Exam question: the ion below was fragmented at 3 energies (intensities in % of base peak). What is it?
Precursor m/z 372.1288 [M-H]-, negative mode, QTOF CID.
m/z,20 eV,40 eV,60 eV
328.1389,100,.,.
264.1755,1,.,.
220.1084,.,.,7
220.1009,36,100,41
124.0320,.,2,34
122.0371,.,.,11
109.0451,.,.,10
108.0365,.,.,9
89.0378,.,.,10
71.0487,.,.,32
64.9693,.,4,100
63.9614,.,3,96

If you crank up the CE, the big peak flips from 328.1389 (C16H23FNO3S-) to 64.9693 (HO2S-).
1. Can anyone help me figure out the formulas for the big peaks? 328.1389 C16H23FNO3S-, 220.1009 C9H18NO3S-, 109.0451 C7H6F-, 89.0378 C7H5-, 71.0487 C4H7O-, 64.9693 HO2S-, 63.9614 O2S-
2. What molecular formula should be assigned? C17H24FNO5S
3. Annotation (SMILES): Cc1cc(C(=O)O)c(F)c(S(=O)(=O)N2CCC(OCC(C)C)CC2)c1
